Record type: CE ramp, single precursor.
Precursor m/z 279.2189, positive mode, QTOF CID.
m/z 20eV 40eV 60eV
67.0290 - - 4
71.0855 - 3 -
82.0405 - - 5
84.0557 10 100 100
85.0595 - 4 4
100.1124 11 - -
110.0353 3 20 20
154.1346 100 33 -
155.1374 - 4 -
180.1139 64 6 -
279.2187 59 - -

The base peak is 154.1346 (C8H16N3+) when the collision energy is low and 84.0557 (C3H6N3+) when it is high.
How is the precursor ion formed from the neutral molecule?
[M+H]+
Predicted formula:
C15H26N4O
Which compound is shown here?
1-cyclohexyl-3-[1-(3-methylbutyl)-1H-pyrazol-5-yl]urea
2D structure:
CC(C)CCn1nccc1NC(=O)NC1CCCCC1
